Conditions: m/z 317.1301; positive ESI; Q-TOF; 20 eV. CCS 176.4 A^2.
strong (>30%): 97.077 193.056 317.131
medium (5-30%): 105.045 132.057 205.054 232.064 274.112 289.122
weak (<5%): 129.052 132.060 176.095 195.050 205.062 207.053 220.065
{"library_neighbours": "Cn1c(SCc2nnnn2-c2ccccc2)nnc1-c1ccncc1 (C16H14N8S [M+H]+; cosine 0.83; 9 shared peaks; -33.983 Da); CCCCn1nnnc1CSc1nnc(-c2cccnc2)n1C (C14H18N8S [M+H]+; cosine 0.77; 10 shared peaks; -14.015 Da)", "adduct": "[M+H]+", "candidate_formulas": "C13H16N8S (+3.0 ppm), C9H24N4O4S2 (-3.4 ppm), C15H22FO4P (-3.6 ppm), C12H17F5N2O2 (+5.7 ppm), C13H26Cl2O4 (+6.4 ppm); 52 CHNOPSFCl formulas within 10 ppm", "formula": "C13H16N8S", "smiles": "CCCn1nnnc1CSc1nnc(-c2cccnc2)n1C"}
